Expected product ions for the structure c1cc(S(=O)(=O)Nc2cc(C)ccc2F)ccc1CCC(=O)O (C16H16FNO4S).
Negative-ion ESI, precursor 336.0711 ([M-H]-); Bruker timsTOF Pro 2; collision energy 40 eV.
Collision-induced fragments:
Intense [above 30% of base peak] | 124.0573 [C7H7FN-],167.0173 [C8H7O2S-]
Moderate [5-30%] | 103.0561,119.0512,123.0490,139.9936 [C6H4O2S-],168.0249
Faint [below 5%] | 76.0325,104.0636 [C8H8-],148.0521 [C9H8O2-]
CCS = 179.4
